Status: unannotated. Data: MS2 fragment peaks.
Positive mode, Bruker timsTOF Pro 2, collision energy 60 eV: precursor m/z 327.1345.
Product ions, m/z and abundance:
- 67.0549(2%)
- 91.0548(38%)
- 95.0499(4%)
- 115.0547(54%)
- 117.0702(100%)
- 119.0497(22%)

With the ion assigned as [M+H]+, the free molecule has mass 327.1345 - 1.0073 = 326.1272.
10 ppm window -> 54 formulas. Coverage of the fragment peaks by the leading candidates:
C18H18N2O4 +1.7 ppm, 100%
C19H14N6 -2.4 ppm, 100%
C16H23O5P -3.3 ppm, 100%
C17H23ClO4 -3.9 ppm, 100%
The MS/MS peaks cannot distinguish C18H18N2O4 from C19H14N6. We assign C18H18N2O4 (+1.7 ppm error, RDBE 11).
How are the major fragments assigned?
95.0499 C6H7O+, loss of C12H12N2O3
91.0548 C7H7+, loss of C11H12N2O4
In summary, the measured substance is Cc1ccc(-c2cnc(CN3C(=O)OC4(CCCC4)C3=O)o2)cc1, of composition C18H18N2O4.
